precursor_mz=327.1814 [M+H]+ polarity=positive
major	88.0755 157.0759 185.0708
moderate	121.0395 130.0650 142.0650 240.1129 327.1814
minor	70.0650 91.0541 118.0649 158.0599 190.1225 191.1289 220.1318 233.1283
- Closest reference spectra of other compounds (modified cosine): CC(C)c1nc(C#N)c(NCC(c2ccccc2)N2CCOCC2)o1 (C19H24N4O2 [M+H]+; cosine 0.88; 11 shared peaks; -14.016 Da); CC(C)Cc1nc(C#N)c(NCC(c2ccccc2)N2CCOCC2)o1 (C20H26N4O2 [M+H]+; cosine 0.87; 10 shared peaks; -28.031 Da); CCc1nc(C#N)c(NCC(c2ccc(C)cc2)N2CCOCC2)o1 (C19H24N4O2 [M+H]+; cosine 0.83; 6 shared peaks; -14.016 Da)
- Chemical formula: C18H22N4O2
- Assign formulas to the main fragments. 240.1129 C14H14N3O+; 157.0759 C10H9N2+; 142.0650 C10H8N+; 130.0650 C9H8N+; 88.0755 C4H10NO+
- Connectivity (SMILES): CCc1nc(C#N)c(NCC(c2ccccc2)N2CCOCC2)o1
- What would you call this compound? 2-ethyl-5-{[2-(morpholin-4-yl)-2-phenylethyl]amino}-1,3-oxazole-4-carbonitrile
- Instrument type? Orbitrap ID-X
- Which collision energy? NCE 30
